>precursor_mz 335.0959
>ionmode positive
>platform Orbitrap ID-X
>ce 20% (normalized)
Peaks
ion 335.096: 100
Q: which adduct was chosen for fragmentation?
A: [M+H]+
Q: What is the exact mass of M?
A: 334.0888
Q: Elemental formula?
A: C18H14N4OS
